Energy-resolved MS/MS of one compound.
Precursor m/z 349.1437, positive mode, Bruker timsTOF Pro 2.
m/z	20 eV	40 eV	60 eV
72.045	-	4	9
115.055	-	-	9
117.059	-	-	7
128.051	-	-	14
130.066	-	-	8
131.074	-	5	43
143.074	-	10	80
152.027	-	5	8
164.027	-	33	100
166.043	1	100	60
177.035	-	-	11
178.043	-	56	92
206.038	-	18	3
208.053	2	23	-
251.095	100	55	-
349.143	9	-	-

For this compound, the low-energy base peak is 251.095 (C13H16ClN2O+) and the high-energy base peak is 164.027 (C9H7ClN+).
Adduct: [M+H]+
Fragments: 251.095 C13H16ClN2O+, 208.053 C11H11ClNO+, 206.038 C11H9ClNO+, 178.043 C10H9ClN+, 166.043 C9H9ClN+, 164.027 C9H7ClN+, 143.074 C10H9N+, 131.074 C9H9N+
Formula: C17H21ClN4O2
Smiles: CCc1nnc(CN2CC(CC(=O)N(C)C)c3cc(Cl)ccc32)o1
